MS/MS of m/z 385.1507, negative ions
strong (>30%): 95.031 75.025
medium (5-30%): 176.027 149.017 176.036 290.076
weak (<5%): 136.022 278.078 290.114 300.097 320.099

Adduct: [M-H]-
Neutral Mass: 386.1577
Formula: C20H23FN4OS
Name: N-[(2-fluorophenyl)methyl]-5,6-dimethyl-2-[(morpholin-4-yl)methyl]thieno[2,3-d]pyrimidin-4-amine
Smiles: Cc1sc2nc(CN3CCOCC3)nc(NCc3ccccc3F)c2c1C
Instrument: Bruker timsTOF Pro 2
Collision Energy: 60 eV
Ccs: 196.8
